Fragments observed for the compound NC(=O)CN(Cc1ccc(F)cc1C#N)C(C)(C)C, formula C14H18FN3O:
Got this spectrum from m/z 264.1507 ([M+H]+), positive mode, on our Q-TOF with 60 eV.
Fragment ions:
weak: [83.029, 107.026, 108.030, 123.050, 147.035]
medium: [107.031]
strong: [134.041]
Ion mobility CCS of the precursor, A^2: 157.6
